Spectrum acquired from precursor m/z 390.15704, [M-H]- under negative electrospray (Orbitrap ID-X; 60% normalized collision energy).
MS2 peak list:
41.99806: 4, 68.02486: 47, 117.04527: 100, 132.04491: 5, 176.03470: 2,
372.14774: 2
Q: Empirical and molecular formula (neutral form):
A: C21H21N5O3
Q: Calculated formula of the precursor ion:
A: C21H20N5O3-
Q: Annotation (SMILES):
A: Cc1c(NC(=O)c2ccc(-n3cnnc3)cc2)cccc1C(=O)N1CCOCC1
